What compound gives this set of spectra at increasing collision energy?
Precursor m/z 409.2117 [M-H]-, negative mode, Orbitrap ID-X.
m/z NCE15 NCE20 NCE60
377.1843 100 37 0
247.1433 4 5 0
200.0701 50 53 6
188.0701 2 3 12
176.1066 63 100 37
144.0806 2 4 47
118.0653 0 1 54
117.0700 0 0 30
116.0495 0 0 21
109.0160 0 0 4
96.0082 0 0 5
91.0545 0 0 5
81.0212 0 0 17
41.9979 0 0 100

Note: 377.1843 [C23H25N2O3-] is the top peak at low CE, replaced by 41.9979 [CNO-] once the energy is high.
Fragments	377.1843 C23H25N2O3-; 200.0701 C12H10NO2-; 188.0701 C11H10NO2-; 176.1066 C11H14NO-; 144.0806 C10H10N-; 118.0653 C8H8N-; 117.0700 C9H9-; 116.0495 C8H6N-
Formula	C24H30N2O4
Smiles	c1ccccc1CC(NC(=O)CCNC(=O)c1ccc(C(C)(C)C)cc1)C(=O)OC
